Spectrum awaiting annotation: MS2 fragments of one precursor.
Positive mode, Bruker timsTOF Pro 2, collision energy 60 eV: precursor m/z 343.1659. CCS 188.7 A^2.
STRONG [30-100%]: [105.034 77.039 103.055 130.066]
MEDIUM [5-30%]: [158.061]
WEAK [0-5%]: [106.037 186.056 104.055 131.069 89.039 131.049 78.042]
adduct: [M+H]+
formula: C19H22N2O4
smiles: Cc1nc(C(=O)OCC(=O)NC2CCCCC2)c(-c2ccccc2)o1
